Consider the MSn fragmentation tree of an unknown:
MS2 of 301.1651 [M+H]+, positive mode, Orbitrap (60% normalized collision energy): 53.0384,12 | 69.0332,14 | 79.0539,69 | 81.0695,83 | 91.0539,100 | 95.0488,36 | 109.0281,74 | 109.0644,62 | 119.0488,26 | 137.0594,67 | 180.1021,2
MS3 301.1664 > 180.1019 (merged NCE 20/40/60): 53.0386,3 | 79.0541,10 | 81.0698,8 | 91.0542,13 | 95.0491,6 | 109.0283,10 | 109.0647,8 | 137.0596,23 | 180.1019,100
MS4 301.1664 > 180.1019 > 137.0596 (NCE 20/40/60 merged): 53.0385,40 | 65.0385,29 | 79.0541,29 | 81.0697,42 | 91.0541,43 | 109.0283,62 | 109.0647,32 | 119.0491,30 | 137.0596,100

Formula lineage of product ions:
C16H21N4O2+ -(C6H7N3)-> C10H14NO2+ -(C2H5N)-> C8H9O2+
Neutral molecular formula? C16H20N4O2
Resolved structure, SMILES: CC(C)c1ccoc1C(=O)N1CCN(c2cccnn2)CC1
